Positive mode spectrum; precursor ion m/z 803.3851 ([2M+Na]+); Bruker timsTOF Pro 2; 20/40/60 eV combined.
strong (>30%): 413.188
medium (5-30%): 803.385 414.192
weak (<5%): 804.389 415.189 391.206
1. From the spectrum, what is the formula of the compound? C21H30N2O3S
